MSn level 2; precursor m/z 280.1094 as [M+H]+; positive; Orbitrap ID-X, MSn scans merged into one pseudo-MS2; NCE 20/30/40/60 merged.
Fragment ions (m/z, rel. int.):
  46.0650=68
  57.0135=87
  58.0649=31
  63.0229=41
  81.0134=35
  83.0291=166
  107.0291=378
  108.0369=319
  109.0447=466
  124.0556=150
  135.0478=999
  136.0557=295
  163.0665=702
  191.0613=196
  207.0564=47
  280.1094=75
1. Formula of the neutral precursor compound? C13H14FN3O3
2. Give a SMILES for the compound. CN(C)C(=O)Cn1c(Cc2ccc(F)cc2)noc1=O
